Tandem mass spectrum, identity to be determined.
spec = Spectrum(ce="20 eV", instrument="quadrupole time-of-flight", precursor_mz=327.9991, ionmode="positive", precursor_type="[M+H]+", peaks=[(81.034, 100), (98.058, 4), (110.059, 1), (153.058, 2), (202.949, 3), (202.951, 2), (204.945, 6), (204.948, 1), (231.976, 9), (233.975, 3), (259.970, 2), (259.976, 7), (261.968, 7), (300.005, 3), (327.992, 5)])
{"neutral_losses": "CO (carbon monoxide) to 300.005", "formula": "C13H11BrFNO3", "smiles": "O=C(COc1ccc(Br)cc1F)NCc1ccco1", "name": "2-(4-bromo-2-fluorophenoxy)-N-[(furan-2-yl)methyl]acetamide"}
